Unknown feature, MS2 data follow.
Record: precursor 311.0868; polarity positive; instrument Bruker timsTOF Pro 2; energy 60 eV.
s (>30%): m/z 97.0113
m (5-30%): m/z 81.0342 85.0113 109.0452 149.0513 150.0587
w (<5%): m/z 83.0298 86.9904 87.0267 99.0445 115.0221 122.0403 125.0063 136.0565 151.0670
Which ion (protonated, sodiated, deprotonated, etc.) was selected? [M+H]+. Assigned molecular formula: C14H15FN2O3S. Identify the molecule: 2-{[3-(3-fluoro-4-methylphenyl)-1,2,4-oxadiazol-5-yl]methyl}-1lambda6-thiolane-1,1-dione. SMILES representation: n1c(-c2ccc(C)c(F)c2)noc1CC1CCCS1(=O)=O.
